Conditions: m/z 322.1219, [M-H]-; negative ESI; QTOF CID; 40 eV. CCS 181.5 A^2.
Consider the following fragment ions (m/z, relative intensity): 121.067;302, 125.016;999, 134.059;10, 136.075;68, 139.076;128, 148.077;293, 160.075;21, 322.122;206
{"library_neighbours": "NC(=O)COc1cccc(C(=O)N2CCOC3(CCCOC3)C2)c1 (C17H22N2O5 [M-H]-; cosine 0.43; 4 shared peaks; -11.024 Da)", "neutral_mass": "323.1288", "formula": "C17H22ClNO3", "fragments": "148.077 C9H10NO-; 139.076 C8H11O2-; 136.075 C8H10NO-; 125.016 C7H6Cl-; 121.067 C8H9O-", "smiles": "Cc1cc(Cl)ccc1C(=O)NCC12CCC(CO)(CC1)OC2"}
